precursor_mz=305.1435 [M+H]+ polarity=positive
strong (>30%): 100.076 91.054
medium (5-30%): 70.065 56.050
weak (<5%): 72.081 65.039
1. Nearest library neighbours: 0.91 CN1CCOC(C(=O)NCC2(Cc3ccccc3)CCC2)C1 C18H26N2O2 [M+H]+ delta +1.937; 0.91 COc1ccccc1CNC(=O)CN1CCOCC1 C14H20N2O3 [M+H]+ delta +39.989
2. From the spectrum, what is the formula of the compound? C15H20N4OS
3. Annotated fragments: 100.076 C5H10NO+, 91.054 C7H7+, 70.065 C4H8N+
4. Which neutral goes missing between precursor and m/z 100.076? C10H11N3S
5. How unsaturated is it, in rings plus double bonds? 8
6. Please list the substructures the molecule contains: tertiary amine; thioether; benzene ring; morpholine
7. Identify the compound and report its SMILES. S(Cc1ccccc1)c1nnc(CN2CCOCC2)n1C
8. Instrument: Orbitrap ID-X
9. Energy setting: NCE 60%
